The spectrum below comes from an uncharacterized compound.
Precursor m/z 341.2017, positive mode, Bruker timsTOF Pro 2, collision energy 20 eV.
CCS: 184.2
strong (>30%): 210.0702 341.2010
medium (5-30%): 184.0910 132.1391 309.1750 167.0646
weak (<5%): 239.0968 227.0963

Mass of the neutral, [M+H]+ basis: 341.2017 - 1.0073 = 340.1944 Da
Elemental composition C16H28N4O2S (+3.3 ppm, RDBE 5), picked from 32 formulas within 10 ppm.
With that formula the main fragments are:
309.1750 C15H25N4OS+, loss of methanol (CH4O)
210.0702 C9H12N3OS+, loss of C7H17NO
184.0910 C8H14N3S+, loss of C8H15NO2
167.0646 C8H11N2S+, loss of C8H18N2O2
132.1391 C7H18NO+, loss of C9H11N3OS
Possible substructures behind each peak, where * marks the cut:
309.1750 *C(CNC(=O)NC1CCN(c2nccs2)CC1)C(C)(C)C
210.0702 *C(=O)NC1CCN(c2nccs2)CC1
184.0910 *NC1CCN(c2nccs2)CC1
167.0646 *C1CCN(c2nccs2)CC1
Pretty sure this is c1csc(N2CCC(NC(=O)NCC(OC)C(C)(C)C)CC2)n1 - formula checks out as C16H28N4O2S.
